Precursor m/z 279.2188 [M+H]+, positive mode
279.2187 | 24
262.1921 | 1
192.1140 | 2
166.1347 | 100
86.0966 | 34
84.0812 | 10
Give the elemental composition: C15H26N4O. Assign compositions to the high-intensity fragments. 166.1347 C9H16N3+, 86.0966 C5H12N+, 84.0812 C5H10N+. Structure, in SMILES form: CCC(C)C(N)C(=O)N1CCC(c2ccnn2C)CC1. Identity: 2-amino-3-methyl-1-[4-(1-methyl-1H-pyrazol-5-yl)piperidin-1-yl]pentan-1-one. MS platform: Bruker timsTOF Pro 2. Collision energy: 20/40/60 eV combined. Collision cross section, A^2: 166.1.
